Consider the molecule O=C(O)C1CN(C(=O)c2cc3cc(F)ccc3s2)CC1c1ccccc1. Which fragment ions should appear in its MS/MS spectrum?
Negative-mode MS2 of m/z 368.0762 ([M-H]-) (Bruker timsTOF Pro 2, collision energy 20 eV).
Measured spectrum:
m/z 151.002; 100% | 368.077; 97% | 324.087; 51% | 194.008; 10% | 207.016; 2%.
Collision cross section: 192.2
